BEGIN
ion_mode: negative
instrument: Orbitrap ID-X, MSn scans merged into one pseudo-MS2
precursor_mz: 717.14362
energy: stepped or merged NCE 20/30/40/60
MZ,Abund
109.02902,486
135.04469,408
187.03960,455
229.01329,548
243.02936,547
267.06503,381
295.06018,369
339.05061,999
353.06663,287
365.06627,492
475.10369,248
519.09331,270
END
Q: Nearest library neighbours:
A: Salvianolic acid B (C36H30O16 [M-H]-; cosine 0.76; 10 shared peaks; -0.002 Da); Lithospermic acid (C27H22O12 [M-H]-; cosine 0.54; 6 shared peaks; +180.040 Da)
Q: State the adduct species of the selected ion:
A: [M-H]-
Q: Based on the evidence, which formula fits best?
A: C36H30O16
Q: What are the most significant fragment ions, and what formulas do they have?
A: 365.06627 C20H13O7-; 339.05061 C18H11O7-; 243.02936 C13H7O5-; 229.01329 C12H5O5-; 109.02902 C6H5O2-
Q: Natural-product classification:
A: Shikimates and Phenylpropanoids; Lignans; Neolignans
Q: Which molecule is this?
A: Rabdosiin
Q: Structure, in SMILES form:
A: O=C(OC(Cc1ccc(O)c(O)c1)C(=O)O)C1=Cc2cc(O)c(O)cc2C(c2ccc(O)c(O)c2)C1C(=O)OC(Cc1ccc(O)c(O)c1)C(=O)O
Q: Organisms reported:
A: Arnebia euchroma, Salvia yunnanensis and 2 more
